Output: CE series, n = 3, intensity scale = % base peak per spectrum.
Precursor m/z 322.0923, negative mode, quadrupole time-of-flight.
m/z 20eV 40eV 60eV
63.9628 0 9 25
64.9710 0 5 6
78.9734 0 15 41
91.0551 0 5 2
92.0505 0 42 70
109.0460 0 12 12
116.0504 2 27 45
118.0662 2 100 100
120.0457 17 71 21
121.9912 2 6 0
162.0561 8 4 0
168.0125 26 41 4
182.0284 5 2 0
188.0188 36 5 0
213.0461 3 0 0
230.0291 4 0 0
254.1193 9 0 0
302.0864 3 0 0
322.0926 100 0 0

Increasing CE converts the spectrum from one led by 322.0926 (C16H17FNO3S-) to one led by 118.0662 (C8H8N-).
{"adduct": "[M-H]-", "formula": "C16H18FNO3S", "smiles": "O=S(=O)(Cc1ccccc1F)NC(CO)Cc1ccccc1"}
